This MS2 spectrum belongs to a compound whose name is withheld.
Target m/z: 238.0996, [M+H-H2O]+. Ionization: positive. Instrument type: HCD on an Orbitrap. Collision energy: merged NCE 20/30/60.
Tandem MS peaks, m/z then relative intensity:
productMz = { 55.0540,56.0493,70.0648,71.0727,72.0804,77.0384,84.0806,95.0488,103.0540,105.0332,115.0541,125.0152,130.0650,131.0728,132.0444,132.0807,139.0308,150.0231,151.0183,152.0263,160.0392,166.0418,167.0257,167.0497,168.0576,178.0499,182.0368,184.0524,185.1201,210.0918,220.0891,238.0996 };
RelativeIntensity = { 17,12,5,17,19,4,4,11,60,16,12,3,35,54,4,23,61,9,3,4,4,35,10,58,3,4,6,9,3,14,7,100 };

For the [M+H-H2O]+ case the neutral comes to 238.0996 + 17.0033 = 255.1029 Da.
10 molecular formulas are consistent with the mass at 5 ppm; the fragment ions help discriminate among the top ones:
C8H15F2N3O4 -0.7 ppm, 44%
C13H18ClNO2 +1.1 ppm, 96%
C12H18NO3P +1.8 ppm, 96%
C11H14FN3O3 +3.8 ppm, 56%
C11H17N3O2S -4.9 ppm, 56%
Fragment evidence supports C13H18ClNO2 and C12H18NO3P equally; accepted formula C13H18ClNO2 at +1.1 ppm with RDBE 5.
Fragment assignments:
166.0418 C9H9ClN+, loss of C4H8O
139.0308 C8H8Cl+, loss of C5H9NO
132.0807 C9H10N+, loss of C4H7ClO
131.0728 C9H9N+, loss of C4H8ClO
130.0650 C9H8N+, loss of C4H9ClO
103.0540 C8H7+, loss of C5H10ClNO
72.0804 C4H10N+, loss of C9H7ClO
Likely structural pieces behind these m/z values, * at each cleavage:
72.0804 *CC(C)(C)N*
What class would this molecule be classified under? Oxazinanes
Solution: Radafaxine (C13H18ClNO2), SMILES CC1NC(C)(C)COC1(O)c1cccc(Cl)c1.
